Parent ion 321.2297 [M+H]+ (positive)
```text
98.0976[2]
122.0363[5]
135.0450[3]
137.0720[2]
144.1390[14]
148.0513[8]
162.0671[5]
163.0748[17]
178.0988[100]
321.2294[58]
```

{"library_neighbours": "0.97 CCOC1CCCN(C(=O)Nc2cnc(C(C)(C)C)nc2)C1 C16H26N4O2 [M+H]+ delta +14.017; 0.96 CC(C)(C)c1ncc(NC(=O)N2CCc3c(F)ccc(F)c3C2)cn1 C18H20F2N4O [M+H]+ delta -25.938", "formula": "C17H28N4O2", "groups": "urea; piperidine; pyrimidine", "smiles": "CCOCC1CCCN(C(=O)Nc2cnc(C(C)(C)C)nc2)C1", "instrument": "Bruker timsTOF Pro 2", "collision_energy": "20/40/60 eV combined"}
